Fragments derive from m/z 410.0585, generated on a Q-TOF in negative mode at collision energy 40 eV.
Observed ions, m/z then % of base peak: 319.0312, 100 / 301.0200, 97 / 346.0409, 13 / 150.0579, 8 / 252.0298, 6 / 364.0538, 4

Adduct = [M+HCOO]-
Formula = C16H16ClN3O3S
Smiles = NC(=O)C1(O)CCCN(C(=O)c2csc(-c3cccc(Cl)c3)n2)C1
